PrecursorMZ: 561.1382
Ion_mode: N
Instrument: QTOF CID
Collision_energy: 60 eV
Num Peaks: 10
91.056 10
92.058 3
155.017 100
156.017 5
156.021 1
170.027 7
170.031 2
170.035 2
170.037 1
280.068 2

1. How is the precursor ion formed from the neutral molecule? [2M-H]-
2. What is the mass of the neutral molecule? 281.0722
3. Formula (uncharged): C13H15NO4S
4. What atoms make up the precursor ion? C26H29N2O8S2-
5. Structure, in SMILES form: C#CCCC(NS(=O)(=O)c1ccc(C)cc1)C(=O)O
